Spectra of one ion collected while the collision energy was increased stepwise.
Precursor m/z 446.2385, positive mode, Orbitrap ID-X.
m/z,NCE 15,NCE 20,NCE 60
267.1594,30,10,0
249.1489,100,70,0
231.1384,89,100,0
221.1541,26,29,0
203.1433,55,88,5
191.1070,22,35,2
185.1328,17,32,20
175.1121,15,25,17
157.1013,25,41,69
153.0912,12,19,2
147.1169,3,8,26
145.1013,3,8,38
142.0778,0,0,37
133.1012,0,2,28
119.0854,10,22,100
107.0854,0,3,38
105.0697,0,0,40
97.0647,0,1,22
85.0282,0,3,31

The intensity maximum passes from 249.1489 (C15H21O3+) at low energy to 119.0854 (C9H11+) at high energy.
Which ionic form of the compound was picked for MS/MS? [M+NH4]+
Which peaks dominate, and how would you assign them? 267.1594 C15H23O4+, 249.1489 C15H21O3+, 231.1384 C15H19O2+, 221.1541 C14H21O2+, 203.1433 C14H19O+, 191.1070 C12H15O2+, 185.1328 C14H17+, 175.1121 C12H15O+
Assigned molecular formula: C21H32O9
Deduced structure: C=CC1(C)CC(O)C2C(C)C(=O)OC2C1C(C)=COC1OC(CO)C(O)C(O)C1O
